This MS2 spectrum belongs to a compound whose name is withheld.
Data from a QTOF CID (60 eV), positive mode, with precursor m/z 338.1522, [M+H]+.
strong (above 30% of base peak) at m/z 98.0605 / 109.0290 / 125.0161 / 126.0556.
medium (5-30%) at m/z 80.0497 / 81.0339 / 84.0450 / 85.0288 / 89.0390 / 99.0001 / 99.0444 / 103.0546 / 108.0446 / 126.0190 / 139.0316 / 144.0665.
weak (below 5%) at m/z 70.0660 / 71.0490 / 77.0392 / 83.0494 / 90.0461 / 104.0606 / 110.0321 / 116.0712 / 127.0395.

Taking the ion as [M+H]+, the neutral mass is 338.1522 - 1.0073 = 337.1449 Da.
Within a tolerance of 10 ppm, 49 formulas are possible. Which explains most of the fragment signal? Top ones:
C18H24ClNO3 +1.3 ppm, 99%
C17H24NO4P +1.9 ppm, 99%
C16H20FN3O4 +3.4 ppm, 99%
C10H21FN7O3P +6.4 ppm, 99%
C9H17F2N9O3 +8.0 ppm, 99%
The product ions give C18H24ClNO3 and C17H24NO4P the same support; formula: C18H24ClNO3 (+1.3 ppm, RDBE 7).
Assigned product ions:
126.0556 C6H8NO2+, loss of C12H17ClO
125.0161 C7H6Cl+, loss of C11H19NO3; chlorobenzyl
109.0290 C6H5O2+, loss of C12H20ClNO
98.0605 C5H8NO+, loss of C13H17ClO2
81.0339 C5H5O+, loss of C13H20ClNO2
This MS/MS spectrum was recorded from CC(C)C(C)(Cc1ccc(Cl)cc1)NC(=O)CC1COC(=O)C1, which has the formula C18H24ClNO3.
